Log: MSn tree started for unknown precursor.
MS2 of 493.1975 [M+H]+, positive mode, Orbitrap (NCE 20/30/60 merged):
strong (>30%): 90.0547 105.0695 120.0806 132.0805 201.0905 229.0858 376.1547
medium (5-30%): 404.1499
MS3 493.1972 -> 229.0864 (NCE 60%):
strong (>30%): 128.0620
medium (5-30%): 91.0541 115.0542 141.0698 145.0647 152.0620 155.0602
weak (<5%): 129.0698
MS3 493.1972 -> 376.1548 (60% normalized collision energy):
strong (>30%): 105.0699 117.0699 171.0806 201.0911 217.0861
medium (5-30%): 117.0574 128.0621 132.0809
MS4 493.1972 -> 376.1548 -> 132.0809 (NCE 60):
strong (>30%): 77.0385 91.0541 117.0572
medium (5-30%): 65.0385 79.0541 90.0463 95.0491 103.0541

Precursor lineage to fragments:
C27H29N2O7+ -(C13H16N2O4)-> C14H13O3+
C27H29N2O7+ -(C4H7NO3)-> C23H22NO4+ -(C14H12O4)-> C9H10N+
From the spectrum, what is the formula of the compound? C27H28N2O7. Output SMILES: C(=O)(NCCC(=O)O)C(Cc1ccccc1)NC(=O)COc1ccc2c3c(c(=O)oc2c1C)CCC3. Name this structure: EiM07-17364.
